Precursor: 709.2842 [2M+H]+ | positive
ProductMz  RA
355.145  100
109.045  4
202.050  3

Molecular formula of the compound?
C20H19FN2O3
Which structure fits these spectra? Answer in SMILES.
O=C1CCC(=O)N1c1cccc(C(=O)N(CC)Cc2ccccc2F)c1
Which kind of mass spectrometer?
Bruker timsTOF Pro 2
CE:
40 eV
Collision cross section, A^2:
255.4
